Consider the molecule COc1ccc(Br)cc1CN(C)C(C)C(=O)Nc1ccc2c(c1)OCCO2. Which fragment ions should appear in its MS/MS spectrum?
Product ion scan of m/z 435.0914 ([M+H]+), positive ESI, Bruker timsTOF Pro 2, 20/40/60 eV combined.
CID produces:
```text
89.038,8.1 C7H5+
90.046,21.5 C7H6+
91.054,9.5 C7H7+
92.062,15.7 C7H8+
120.057,8.8 C8H8O+
164.070,7.4 C9H10NO2+
168.965,67.1 C7H6Br+
196.970,2.4
198.976,100.0 C8H8BrO+
256.033,32.1 C11H15BrNO+
350.039,6.2
435.092,49.2 C20H24BrN2O4+
```
